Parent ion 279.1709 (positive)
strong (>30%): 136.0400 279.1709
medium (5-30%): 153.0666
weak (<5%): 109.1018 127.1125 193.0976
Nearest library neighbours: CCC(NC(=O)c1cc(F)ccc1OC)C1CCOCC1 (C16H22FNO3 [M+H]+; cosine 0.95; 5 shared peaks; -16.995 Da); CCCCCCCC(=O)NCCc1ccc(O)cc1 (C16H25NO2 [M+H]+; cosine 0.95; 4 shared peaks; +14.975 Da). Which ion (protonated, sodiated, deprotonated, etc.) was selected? [M+H]+. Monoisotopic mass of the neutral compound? 278.1630. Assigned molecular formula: C15H22N2O3. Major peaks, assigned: 153.0666 C7H9N2O2+, 136.0400 C7H6NO2+, 127.1125 C8H15O+. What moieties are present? amide, methoxy, pyridine. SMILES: N(C(=O)c1cccnc1OC)C(CC)C1CCOCC1. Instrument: Bruker timsTOF Pro 2. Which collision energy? 20 eV. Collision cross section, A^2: 162.5.
